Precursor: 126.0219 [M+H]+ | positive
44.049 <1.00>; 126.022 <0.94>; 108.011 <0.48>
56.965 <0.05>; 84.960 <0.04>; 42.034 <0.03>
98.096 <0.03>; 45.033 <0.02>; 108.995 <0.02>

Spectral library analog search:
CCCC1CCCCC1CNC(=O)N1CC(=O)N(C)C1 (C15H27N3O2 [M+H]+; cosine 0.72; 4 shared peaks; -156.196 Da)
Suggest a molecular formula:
C2H7NO3S
Neutral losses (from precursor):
H2O (water) to 108.011
Which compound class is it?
Organosulfonic acids and derivatives
What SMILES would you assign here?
NCCS(=O)(=O)O
Name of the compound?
taurine
Source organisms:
Homo sapiens, Artemisia herba-alba and others
Instrument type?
Orbitrap ID-X
Which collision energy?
stepped or merged NCE 20/30/60
